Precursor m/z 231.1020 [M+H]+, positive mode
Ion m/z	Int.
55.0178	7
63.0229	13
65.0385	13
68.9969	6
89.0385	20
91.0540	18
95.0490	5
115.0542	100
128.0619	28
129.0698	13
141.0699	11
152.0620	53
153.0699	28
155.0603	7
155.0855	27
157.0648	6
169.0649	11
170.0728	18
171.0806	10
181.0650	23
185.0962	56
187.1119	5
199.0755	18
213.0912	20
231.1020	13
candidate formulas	C7H14N6OS (-1.1 ppm), C14H14O3 (+1.9 ppm), C12H16F2S (+2.8 ppm); 7 CHNOPSFCl formulas within 5 ppm
formula	C14H14O3
neutral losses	CH2O2 (formic acid (or H2O + CO)) to 185.0962
smiles	COC1=CC(=O)OC(C=Cc2ccccc2)C1
name	Kawain
reported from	Piper methysticum, Piper majusculum, Piper peltatum and 3 more
instrument	Orbitrap ID-X, MSn scans merged into one pseudo-MS2
collision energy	merged NCE 15/20/40/60
